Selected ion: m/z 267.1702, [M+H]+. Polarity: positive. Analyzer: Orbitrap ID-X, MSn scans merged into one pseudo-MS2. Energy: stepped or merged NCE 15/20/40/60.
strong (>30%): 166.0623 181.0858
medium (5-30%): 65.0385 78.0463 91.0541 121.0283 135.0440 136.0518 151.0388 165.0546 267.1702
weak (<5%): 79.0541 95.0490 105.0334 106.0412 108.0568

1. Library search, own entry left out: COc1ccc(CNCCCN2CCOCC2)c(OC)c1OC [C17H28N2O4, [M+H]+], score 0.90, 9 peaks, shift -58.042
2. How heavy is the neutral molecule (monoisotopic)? 266.1630
3. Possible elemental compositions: C14H22N2O3 (-0.4 ppm), C7H22N8OS (-3.0 ppm), C11H23FN2O4 (-4.7 ppm); 6 CHNOPSFCl formulas within 5 ppm
4. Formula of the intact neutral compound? C14H22N2O3
5. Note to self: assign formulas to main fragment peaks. 181.0858 C10H13O3+; 166.0623 C9H10O3+; 151.0388 C8H7O3+; 136.0518 C8H8O2+; 135.0440 C8H7O2+; 121.0283 C7H5O2+; 91.0541 C7H7+; 65.0385 C5H5+
6. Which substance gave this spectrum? Trimetazidine
7. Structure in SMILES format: COc1ccc(CN2CCNCC2)c(OC)c1OC
